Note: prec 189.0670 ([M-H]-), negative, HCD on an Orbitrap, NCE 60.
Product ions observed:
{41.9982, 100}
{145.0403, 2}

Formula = C10H10N2O2
Diagnostic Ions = 41.9982 = cyanate
Smiles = CC(O)c1nc(=O)c2ccccc2[nH]1
Name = Chrysogine
Reported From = Penicillium chrysogenum, Gibberella pulicaris, Fusarium roseum
